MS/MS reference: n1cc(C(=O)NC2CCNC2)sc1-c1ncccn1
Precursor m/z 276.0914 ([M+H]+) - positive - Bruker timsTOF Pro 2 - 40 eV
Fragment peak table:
dominant | 190.0072, 162.0123
intermediate | 164.0282
minor | 70.0658
